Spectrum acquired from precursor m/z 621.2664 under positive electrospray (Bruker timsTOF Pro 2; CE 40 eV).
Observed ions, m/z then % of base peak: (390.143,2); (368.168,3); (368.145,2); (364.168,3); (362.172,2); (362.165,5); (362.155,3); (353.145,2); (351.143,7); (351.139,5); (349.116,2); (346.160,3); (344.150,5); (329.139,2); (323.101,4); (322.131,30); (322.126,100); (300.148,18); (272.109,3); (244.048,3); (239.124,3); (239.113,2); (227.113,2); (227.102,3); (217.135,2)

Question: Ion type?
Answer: [2M+Na]+
Question: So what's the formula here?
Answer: C15H17N5O2
Question: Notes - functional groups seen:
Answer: amide, lactam, benzene ring
Question: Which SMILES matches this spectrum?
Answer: Cc1ccc(N2CCCC(NC(=O)c3c[nH]nn3)C2=O)cc1
